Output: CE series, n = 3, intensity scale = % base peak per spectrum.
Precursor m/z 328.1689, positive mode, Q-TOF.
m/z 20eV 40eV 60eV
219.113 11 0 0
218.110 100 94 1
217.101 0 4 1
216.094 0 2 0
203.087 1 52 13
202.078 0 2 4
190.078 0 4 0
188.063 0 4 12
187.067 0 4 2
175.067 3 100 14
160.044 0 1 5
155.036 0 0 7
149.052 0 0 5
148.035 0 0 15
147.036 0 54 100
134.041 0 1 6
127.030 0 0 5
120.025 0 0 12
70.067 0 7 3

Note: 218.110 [C12H13FN3+] is the top peak at low CE, replaced by 147.036 [C8H4FN2+] once the energy is high.
{"adduct": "[M+H]+", "fragments": "218.110 C12H13FN3+; 188.063 C10H7FN3+; 175.067 C10H8FN2+; 147.036 C8H4FN2+; 120.025 C7H3FN+", "formula": "C16H18FN7", "smiles": "N#Cc1ccc(N2CCN(Cc3nnnn3C3CC3)CC2)c(F)c1"}
